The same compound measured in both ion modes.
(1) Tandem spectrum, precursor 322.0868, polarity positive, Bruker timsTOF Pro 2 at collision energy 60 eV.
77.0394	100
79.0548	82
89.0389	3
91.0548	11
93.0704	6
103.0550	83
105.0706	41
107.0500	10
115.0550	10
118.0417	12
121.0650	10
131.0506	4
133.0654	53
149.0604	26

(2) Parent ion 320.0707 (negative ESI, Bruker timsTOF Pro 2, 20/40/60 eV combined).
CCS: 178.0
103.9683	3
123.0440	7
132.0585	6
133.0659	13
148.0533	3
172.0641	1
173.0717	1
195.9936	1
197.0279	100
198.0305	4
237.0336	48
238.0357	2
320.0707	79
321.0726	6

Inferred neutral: 321.0795 from 322.0868 as [M+H]+, 321.0780 from 320.0707 as [M-H]-
1. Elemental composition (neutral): C14H15N3O4S
2. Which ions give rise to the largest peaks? from the [M+H]+ precursor, 133.0654 C9H9O+, 105.0706 C8H9+, 103.0550 C8H7+, 79.0548 C6H7+, 77.0394 C6H5+
3. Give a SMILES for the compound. CC1Cc2cc(S(=O)(=O)Nc3nnc(C4CC4)o3)ccc2O1
4. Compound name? N-(5-cyclopropyl-1,3,4-oxadiazol-2-yl)-2-methyl-2,3-dihydro-1-benzofuran-5-sulfonamide
